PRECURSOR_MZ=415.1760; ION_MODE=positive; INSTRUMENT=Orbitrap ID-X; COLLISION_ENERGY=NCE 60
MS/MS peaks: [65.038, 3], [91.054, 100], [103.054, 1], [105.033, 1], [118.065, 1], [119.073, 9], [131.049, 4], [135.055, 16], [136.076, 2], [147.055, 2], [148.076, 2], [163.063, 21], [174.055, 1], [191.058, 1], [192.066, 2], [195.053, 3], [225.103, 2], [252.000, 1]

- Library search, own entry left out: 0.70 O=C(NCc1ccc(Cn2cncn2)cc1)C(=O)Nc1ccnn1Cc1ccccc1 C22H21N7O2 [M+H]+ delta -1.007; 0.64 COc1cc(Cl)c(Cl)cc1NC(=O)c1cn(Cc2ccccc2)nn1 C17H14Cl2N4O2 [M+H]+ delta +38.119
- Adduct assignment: [M+H]+
- What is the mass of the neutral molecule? 414.1692
- Formula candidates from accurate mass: C22H24F2N4S (-0.6 ppm), C24H22N4O3 (-1.1 ppm), C20H31Cl2F3O (-4.1 ppm); 70 CHNOPSFCl formulas within 5 ppm
- Deduce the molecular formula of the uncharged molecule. C24H22N4O3
- Which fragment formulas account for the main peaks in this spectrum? 163.063 C9H9NO2+, 119.073 C8H9N+, 91.054 C7H7+
- Key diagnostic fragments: 91.054 = benzyl/tropylium
- Translate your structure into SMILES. N(C(=O)c1ccc(C(C)NC(=O)OCc2ccccc2)cc1)c1ccnc2[nH]ccc12
